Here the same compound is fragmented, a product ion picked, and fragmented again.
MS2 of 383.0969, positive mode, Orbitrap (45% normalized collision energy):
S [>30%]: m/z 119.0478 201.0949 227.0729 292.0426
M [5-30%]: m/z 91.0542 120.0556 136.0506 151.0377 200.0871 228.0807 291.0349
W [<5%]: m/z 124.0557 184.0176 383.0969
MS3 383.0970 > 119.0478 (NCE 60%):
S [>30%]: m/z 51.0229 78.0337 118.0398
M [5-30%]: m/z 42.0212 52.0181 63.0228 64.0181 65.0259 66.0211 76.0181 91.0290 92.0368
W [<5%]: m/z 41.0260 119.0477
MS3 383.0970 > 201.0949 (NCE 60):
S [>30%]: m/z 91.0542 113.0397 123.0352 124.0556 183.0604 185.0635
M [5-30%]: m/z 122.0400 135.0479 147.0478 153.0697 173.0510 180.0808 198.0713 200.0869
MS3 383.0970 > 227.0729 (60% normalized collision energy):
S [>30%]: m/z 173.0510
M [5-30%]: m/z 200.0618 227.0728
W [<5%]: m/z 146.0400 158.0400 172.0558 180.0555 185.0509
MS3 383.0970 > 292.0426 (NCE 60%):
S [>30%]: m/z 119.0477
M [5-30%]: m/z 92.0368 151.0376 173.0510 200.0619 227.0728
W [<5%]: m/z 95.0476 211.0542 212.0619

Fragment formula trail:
C19H16FN4O2S+ -(C13H11FNO2S)-> C6H5N3+
C19H16FN4O2S+ -(C6H4N3O2S)-> C13H12FN+
Adduct: [M+H]+
Formula: C19H15FN4O2S
Name: N-BENZYL-N-(3-FLUOROPHENYL)-[1,2,4]TRIAZOLO[4,3-A]PYRIDINE-6-SULFONAMIDE
Smiles: O=S(=O)(c1ccc2nncn2c1)N(Cc1ccccc1)c1cccc(F)c1
